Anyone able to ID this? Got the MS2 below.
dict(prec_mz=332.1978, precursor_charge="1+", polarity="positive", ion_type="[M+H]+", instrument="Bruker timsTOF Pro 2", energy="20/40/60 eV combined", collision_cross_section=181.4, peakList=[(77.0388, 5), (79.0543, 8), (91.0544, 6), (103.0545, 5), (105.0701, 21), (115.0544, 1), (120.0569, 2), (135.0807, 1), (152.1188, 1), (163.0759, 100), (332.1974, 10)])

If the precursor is [M+H]+, then M = 332.1978 - 1.0073 = 331.1905 Da.
Got 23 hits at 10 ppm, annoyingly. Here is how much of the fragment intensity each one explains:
C11H25N9OS +0.7 ppm, 99%
C18H25N3O3 +2.8 ppm, 100%
C12H26N7O2P +5.9 ppm, 99%
Rather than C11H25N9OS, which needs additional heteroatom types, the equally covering C18H25N3O3 is selected (+2.8 ppm, RDBE 8).
MS2 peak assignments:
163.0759 C10H11O2+, loss of C8H15N3O
105.0701 C8H9+, loss of C10H17N3O3
91.0544 C7H7+, loss of C11H19N3O3
79.0543 C6H7+, loss of C12H19N3O3
77.0388 C6H5+, loss of C12H21N3O3; phenyl
Suggested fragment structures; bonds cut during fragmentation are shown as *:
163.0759 *C(=O)c1cc(C)c(OC)c(C)c1
105.0701 *c1cc(C)c(*)c(C)c1
Final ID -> COc1c(C)cc(C(=O)N2CCC(N3CCNC3=O)CC2)cc1C | C18H25N3O3
